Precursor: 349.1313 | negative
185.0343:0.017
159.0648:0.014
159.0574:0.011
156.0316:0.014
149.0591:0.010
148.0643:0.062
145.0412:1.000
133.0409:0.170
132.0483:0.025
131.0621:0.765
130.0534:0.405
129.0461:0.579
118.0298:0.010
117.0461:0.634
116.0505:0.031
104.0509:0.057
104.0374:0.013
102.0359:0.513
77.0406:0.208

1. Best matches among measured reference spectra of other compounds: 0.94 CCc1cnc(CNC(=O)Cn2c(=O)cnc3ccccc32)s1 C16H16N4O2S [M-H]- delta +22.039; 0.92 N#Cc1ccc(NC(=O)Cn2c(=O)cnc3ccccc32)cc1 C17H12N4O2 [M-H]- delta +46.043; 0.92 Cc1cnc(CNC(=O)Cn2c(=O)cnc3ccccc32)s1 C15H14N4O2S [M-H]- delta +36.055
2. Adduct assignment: [M-H]-
3. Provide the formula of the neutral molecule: C19H18N4O3
4. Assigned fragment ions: 145.0412 C8H5N2O-, 131.0621 C8H7N2-, 129.0461 C8H5N2-, 117.0461 C7H5N2-, 102.0359 C7H4N-
5. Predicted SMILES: N(C(=O)Cn1c(=O)cnc2ccccc21)c1ccc(N(C)C(C)=O)cc1
6. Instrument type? Bruker timsTOF Pro 2
7. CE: 60 eV
8. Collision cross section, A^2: 189.2
